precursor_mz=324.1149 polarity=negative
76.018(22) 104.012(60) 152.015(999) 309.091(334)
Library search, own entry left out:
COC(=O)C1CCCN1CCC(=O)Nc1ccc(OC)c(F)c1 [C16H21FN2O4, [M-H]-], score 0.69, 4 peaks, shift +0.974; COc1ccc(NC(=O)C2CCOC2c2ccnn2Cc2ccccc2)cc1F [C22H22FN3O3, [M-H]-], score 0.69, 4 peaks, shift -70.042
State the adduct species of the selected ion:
[M-H]-
Formula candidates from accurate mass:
C18H16FN3O2 (-1.5 ppm), C13H16F5N3O (+2.5 ppm), C8H20ClN9OS (+6.7 ppm); 46 CHNOPSFCl formulas within 10 ppm
Q: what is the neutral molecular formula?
C18H16FN3O2
Precursor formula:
C18H15FN3O2-
Exercise: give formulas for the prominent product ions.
309.091 C17H12FN3O2-, 152.015 C7H3FNO2-, 104.012 C6H2NO-
2D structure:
COc1ccc(NC(=O)c2ccc3nc(C)c(C)nc3c2)cc1F
Instrument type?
Bruker timsTOF Pro 2
CE:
40 eV
CCS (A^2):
270.8
